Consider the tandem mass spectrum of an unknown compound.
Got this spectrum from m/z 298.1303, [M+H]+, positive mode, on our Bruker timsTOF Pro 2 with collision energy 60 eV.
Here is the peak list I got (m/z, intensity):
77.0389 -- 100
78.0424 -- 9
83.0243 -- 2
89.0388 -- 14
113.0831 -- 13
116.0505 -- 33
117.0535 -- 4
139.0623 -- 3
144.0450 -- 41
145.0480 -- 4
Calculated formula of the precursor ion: C15H16N5O2+. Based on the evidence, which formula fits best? C15H15N5O2. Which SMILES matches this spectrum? Cc1onc(-c2ccccc2)c1C(=O)Nc1nnc(C)n1C. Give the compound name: N-(4,5-dimethyl-4H-1,2,4-triazol-3-yl)-5-methyl-3-phenyl-1,2-oxazole-4-carboxamide.
